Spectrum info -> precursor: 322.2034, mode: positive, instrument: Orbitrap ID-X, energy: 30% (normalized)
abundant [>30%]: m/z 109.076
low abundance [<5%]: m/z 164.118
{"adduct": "[M+H]+", "neutral_mass": "321.1953", "candidate_formulas": "C19H23N5 (+2.4 ppm), C11H24F5N5 (+2.9 ppm), C15H28FNO5 (+3.0 ppm); 9 CHNOPSFCl formulas within 5 ppm", "formula": "C19H23N5", "smiles": "n1(C2CN(Cc3cn(C)nc3C)C2)c(C2CC2)nc2ccccc21"}
